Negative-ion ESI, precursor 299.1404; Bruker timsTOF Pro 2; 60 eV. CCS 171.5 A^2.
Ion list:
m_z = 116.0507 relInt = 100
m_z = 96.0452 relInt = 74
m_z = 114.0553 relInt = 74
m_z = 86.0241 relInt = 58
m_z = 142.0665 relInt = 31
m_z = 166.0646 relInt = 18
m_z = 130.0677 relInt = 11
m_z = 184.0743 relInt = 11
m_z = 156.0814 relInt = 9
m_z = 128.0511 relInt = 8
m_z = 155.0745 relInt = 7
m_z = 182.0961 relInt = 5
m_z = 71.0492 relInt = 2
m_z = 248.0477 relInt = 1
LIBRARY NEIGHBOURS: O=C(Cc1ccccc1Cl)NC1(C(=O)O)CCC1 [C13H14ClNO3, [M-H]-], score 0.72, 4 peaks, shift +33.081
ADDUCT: [M-H]-
CANDIDATE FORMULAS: C9H22ClFN6O2 (0.0 ppm), C17H20N2O3 (+0.9 ppm), C15H17FN6 (-7.3 ppm), C13H26ClFO4 (-9.0 ppm), C13H16N8O (+9.9 ppm); 33 CHNOPSFCl formulas within 10 ppm
FORMULA: C17H20N2O3
GROUPS: carboxylic acid; amide; benzene ring; indole
SMILES: O=C(CCCc1c[nH]c2ccccc12)NC1(C(=O)O)CCC1
